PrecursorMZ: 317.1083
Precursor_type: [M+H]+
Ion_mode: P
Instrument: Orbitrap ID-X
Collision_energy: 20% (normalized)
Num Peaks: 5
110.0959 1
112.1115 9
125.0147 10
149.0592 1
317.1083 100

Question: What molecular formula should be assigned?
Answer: C14H21ClN2O2S
Question: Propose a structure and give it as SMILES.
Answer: CN1CCC(CNS(=O)(=O)Cc2ccccc2Cl)CC1
